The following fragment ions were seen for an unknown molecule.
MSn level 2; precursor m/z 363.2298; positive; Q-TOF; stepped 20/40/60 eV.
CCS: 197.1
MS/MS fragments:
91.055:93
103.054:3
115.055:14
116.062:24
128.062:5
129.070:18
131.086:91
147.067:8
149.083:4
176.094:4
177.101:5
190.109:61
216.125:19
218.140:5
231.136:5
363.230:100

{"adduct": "[M+H]+", "formula": "C21H26N6", "name": "1-[(2-cyclopropylphenyl)methyl]-4-{1,6-dimethyl-1H-pyrazolo[3,4-d]pyrimidin-4-yl}piperazine", "smiles": "Cc1nc(N2CCN(Cc3ccccc3C3CC3)CC2)c2cnn(C)c2n1"}
